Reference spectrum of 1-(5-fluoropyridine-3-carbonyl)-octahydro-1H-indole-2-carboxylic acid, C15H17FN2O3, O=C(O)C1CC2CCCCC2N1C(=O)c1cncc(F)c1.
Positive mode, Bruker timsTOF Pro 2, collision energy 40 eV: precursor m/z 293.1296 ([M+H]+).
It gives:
95.086 21 C7H11+
96.025 18 C5H3FN+
98.040 17 C5H5FN+
122.097 45 C8H12N+
124.020 30 C6H3FNO+
124.112 16 C8H14N+
126.035 100 C6H5FNO+
168.102 31 C9H14NO2+
Ion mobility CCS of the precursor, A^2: 169.3
